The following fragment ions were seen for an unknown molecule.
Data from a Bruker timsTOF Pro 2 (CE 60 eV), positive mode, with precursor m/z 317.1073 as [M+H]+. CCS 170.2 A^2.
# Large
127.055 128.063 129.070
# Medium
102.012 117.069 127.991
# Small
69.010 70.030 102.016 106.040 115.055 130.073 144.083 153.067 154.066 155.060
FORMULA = C15H16N4O2S
SMILES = O=C(Nc1nncs1)N1CCOC2(CCc3ccccc32)C1
NAME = N-(1,3,4-thiadiazol-2-yl)-2,3-dihydrospiro[indene-1,2'-morpholine]-4'-carboxamide
